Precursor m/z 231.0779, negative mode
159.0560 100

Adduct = [M-H]-
Candidate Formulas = C12H12N2O3 (+1.7 ppm), C10H14F2N2S (+2.6 ppm), C9H13FN2O4 (-3.3 ppm); 5 CHNOPSFCl formulas within 5 ppm
Formula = C12H12N2O3
Smiles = Cc1nc2ccccc2c(=O)n1CCC(=O)O
Name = 3-(2-METHYL-4-OXO-4H-QUINAZOLIN-3-YL)-PROPIONIC ACID
Instrument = Orbitrap ID-X
Collision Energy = 20% (normalized)
